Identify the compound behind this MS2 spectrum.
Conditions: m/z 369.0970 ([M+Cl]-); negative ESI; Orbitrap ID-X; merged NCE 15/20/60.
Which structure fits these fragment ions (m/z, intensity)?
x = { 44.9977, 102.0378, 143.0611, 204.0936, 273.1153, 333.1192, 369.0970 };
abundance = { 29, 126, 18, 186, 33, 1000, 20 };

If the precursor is [M+Cl]-, then M = 369.0970 - 34.9694 = 334.1276 Da.
Candidates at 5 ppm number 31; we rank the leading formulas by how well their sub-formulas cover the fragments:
C16H19FN4OS +3.7 ppm, 98%
C14H24FN2O2PS -1.2 ppm, 96%
C11H14F4N8 -0.5 ppm, 86%
C21H16F2N2 -1.7 ppm, 86%
C18H23ClN2S +1.7 ppm, 85%
Fragment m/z 273.1153 (C14H14FN4O-) is derivable from C16H19FN4OS only; C14H24FN2O2PS lacks the atoms for it.
Since C16H19FN4OS explains more fragment intensity than any rival, it was chosen (+3.7 ppm, RDBE 9).
Proposed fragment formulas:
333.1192 C16H18FN4OS-, loss of hydrogen chloride (ClH)
273.1153 C14H14FN4O-, loss of C2H5ClS
204.0936 C11H11FN3-, loss of C5H8ClNOS
102.0378 C4H8NS-, loss of C12H11ClFN3O
Each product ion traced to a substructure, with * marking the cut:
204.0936 *Nc1ccc(-n2nc(C)cc2C)c(F)c1
102.0378 *N1CCSCC1
Formula C16H19FN4OS - structure Cc1cc(C)n(-c2ccc(NC(=O)N3CCSCC3)cc2F)n1.
